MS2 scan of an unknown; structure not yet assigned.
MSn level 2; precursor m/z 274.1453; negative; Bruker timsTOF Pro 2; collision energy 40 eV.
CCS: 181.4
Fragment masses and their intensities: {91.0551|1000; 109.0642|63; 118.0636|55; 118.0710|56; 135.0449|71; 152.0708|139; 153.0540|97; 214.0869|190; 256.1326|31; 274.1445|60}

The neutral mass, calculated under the [M-H]- assumption, is 274.1453 + 1.0073 = 275.1526 Da.
Neutral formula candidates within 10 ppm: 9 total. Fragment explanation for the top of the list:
C9H21N7OS -0.9 ppm, 93%
C16H21NO3 +1.6 ppm, 97%
C13H22FNO4 -2.6 ppm, 97%
Equal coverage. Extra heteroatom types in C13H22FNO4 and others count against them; C16H21NO3 stands (+1.6 ppm, RDBE 7).
What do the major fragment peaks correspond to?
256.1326 C16H18NO2-, loss of water (H2O)
153.0540 C8H9O3-, loss of C8H11N
152.0708 C8H10NO2-, loss of C8H10O
135.0449 C8H7O2-, loss of C8H13NO
109.0642 C7H9O-, loss of C9H11NO2
91.0551 C7H7-, loss of C9H13NO3
Proposed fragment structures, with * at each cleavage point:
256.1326 *C(=O)C1CCC(C(=O)NCCc2ccccc2)CC1
153.0540 *C(=O)C1CCC(C(=O)O)CC1
152.0708 *NC(=O)C1CCC(C(*)=O)CC1
135.0449 *C(=O)C1CCC(C(*)=O)CC1
Record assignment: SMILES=O=C(O)C1CCC(C(=O)NCCc2ccccc2)CC1; formula=C16H21NO3
